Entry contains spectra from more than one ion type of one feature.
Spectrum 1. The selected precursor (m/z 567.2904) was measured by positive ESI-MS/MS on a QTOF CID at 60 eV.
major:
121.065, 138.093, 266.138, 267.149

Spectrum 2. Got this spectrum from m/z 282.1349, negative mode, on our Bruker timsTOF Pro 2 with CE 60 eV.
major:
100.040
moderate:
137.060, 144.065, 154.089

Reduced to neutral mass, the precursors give 283.1416 from 567.2904 as [2M+H]+, 283.1422 from 282.1349 as [M-H]-.
1. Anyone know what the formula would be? C14H21NO5
2. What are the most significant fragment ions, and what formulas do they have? from the [2M+H]+ precursor, 266.138 C14H20NO4+, 138.093 C8H12NO+, 121.065 C8H9O+
3. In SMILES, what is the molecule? CC1OCCOC1C(=O)NC1C2CCC(C2)C1C(=O)O
